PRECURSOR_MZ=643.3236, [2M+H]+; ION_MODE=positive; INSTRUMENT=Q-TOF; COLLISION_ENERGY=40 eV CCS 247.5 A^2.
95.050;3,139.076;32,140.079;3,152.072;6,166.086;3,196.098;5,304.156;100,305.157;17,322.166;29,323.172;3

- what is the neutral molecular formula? C17H23NO5
- What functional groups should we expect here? carboxylic acid, amide, benzene ring
- Molecular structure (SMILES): Cc1ccccc1OCC(=O)NCC(C(=O)O)C1CCOCC1
- Identify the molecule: 3-[2-(2-methylphenoxy)acetamido]-2-(oxan-4-yl)propanoic acid
